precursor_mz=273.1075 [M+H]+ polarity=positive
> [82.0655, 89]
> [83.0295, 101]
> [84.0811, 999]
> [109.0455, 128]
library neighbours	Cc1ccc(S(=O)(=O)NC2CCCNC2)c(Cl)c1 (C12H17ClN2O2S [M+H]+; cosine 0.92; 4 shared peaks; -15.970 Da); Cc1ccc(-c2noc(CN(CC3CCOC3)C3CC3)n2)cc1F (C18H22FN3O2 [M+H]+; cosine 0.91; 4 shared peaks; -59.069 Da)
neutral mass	272.0995
formula	C12H17FN2O2S
fragments	109.0455 C7H6F+, 84.0811 C5H10N+, 82.0655 C5H8N+
diagnostic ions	109.0455 = fluorobenzyl; 84.0811 = tetrahydropyridinium (piperidine type)
smiles	Cc1c(F)cccc1S(=O)(=O)NC1CCCNC1
name	3-fluoro-2-methyl-N-(piperidin-3-yl)benzene-1-sulfonamide
instrument	Bruker timsTOF Pro 2
collision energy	60 eV
ccs	160.1
